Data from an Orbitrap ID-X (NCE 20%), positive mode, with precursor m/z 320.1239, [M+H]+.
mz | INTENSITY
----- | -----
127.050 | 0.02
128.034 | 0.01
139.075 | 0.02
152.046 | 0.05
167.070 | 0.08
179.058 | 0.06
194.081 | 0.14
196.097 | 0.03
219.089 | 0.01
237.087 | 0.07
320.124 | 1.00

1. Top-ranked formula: C15H17N3O5
2. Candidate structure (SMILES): N(N=Cc1cc(OC)c(OC)cc1OC)C(=O)c1cc(C)on1
